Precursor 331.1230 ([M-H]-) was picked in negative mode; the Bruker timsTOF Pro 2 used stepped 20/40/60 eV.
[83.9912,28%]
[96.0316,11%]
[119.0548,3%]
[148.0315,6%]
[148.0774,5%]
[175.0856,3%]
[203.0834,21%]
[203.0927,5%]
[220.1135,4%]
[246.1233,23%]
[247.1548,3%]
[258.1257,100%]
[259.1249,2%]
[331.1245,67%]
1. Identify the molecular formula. C16H20N4O2S
2. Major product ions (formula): 246.1233 C13H16N3O2-; 203.0834 C11H11N2O2-; 148.0774 C9H10NO-; 83.9912 C3H2NS-
3. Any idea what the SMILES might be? c1nc(OCC2CC2)ccc1CNC(=O)NC(C)c1nccs1
4. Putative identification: 1-{[6-(cyclopropylmethoxy)pyridin-3-yl]methyl}-3-[(1S)-1-(1,3-thiazol-2-yl)ethyl]urea
